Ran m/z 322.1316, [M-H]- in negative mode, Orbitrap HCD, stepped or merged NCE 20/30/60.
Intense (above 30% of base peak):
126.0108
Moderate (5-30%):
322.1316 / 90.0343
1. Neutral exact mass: 323.1401
2. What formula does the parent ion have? C16H21ClN3O2-
3. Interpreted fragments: 90.0343 C6H4N-
4. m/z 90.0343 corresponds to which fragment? C6H4N-
5. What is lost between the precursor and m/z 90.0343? C10H17ClN2O2
6. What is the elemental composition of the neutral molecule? C16H22ClN3O2
7. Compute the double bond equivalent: 7
8. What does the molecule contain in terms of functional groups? tertiary amine, urea, benzene ring, morpholine, aryl chloride
9. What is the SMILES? O=C(NCC1(N2CCOCC2)CCC1)Nc1ccccc1Cl
